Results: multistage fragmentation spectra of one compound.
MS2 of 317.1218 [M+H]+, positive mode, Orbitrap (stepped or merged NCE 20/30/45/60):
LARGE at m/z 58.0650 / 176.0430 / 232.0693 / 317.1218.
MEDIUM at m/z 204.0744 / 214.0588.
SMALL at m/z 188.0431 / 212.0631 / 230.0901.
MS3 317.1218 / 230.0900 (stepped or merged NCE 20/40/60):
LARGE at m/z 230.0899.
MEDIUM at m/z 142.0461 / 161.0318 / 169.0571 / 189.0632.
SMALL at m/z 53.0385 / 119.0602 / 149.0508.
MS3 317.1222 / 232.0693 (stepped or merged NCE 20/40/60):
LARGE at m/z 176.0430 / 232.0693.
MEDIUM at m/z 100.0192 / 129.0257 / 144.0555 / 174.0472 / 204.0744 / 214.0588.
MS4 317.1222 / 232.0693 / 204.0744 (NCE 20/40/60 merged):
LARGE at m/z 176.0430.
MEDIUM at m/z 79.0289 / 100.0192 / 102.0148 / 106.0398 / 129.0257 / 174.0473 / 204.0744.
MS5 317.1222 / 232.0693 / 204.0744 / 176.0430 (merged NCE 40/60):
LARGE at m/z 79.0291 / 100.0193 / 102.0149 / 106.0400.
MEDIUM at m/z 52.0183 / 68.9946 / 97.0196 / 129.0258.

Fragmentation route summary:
C13H16F3N4O2+, minus C4H7NO gives C9H9F3N3O+, minus CO gives C8H9F3N3+, minus C2H4 gives C6H5F3N3+
{"formula": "C13H15F3N4O2", "name": "N-cyclopropyl-4-[4-(trifluoromethyl)pyrimidin-2-yl]morpholine-2-carboxamide", "smiles": "O=C(NC1CC1)C1CN(c2nccc(C(F)(F)F)n2)CCO1"}
